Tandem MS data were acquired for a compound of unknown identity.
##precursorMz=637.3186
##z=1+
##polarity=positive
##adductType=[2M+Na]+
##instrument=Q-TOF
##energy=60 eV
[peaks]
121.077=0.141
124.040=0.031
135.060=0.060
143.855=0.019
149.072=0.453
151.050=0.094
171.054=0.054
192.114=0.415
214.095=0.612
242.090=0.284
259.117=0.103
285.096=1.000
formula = C14H21N5O3
smiles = CCNC(=O)NC(=O)CN(C)CC(=O)Nc1cccc(C)n1
name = 2-({2-[(ethylcarbamoyl)amino]-2-oxoethyl}(methyl)amino)-N-(6-methylpyridin-2-yl)acetamide
